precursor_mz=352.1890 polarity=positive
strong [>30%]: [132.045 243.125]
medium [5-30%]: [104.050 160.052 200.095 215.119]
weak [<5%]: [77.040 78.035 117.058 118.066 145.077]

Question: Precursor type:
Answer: [M+H]+
Question: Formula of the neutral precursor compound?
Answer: C18H21N7O
Question: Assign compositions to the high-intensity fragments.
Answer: 243.125 C13H15N4O+; 160.052 C8H6N3O+
Question: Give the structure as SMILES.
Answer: c12ccc(C(=O)N3CCCC3Cn3cc(C4CC4)nn3)cc1n(C)nn2
Question: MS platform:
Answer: Bruker timsTOF Pro 2
Question: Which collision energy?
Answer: 40 eV
Question: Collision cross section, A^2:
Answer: 188.2
